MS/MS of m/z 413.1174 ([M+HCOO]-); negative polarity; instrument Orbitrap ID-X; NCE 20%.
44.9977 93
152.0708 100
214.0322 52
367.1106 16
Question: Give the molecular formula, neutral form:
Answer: C20H20N2O3S
Question: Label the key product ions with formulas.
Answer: 367.1106 C20H19N2O3S-, 214.0322 C12H8NOS-
Question: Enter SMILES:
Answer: COc1cc(NC(=O)NCc2ccccc2-c2ccsc2)cc(OC)c1
